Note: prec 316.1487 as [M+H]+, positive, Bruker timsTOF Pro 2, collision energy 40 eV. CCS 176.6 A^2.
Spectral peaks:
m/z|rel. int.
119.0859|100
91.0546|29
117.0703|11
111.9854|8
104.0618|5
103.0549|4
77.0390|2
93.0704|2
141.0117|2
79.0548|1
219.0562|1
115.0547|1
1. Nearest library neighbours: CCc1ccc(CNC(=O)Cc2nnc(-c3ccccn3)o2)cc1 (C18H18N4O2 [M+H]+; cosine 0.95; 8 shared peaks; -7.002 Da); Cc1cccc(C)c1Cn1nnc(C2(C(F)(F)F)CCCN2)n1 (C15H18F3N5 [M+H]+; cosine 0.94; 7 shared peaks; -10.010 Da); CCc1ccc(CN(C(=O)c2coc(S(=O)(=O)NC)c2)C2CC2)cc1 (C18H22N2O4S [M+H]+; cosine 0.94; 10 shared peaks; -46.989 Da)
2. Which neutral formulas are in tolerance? C17H21N3OS (+2.8 ppm), C16H23ClFNO2 (+4.1 ppm), C11H24Cl2FN5 (+6.8 ppm), C19H22ClNO (+7.7 ppm); 35 CHNOPSFCl formulas within 10 ppm
3. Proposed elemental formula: C17H21N3OS
4. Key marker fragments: 91.0546 = benzyl/tropylium, 77.0390 = phenyl
5. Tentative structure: c1(CC)ccc(CN(C(=O)c2csc(CN)n2)C2CC2)cc1
6. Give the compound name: 2-(aminomethyl)-N-cyclopropyl-N-[(4-ethylphenyl)methyl]-1,3-thiazole-4-carboxamide
